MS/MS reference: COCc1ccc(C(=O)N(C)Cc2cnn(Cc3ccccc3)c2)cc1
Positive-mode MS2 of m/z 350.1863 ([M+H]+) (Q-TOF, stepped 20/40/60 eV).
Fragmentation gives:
strong (>30%): 91.0544 [C7H7+]
medium (5-30%): 132.0811 [C9H10N+] 149.0601 [C9H9O2+] 171.0920 [C11H11N2+] 318.1610 [C20H20N3O+] 350.1868 [C21H24N3O2+]
weak (<5%): 65.0390 89.0387 [C7H5+] 119.0494 [C8H7O+] 200.1186 [C12H14N3+] 228.1133 [C13H14N3O+] 275.1182 [C18H15N2O+]
Ion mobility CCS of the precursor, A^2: 196.5
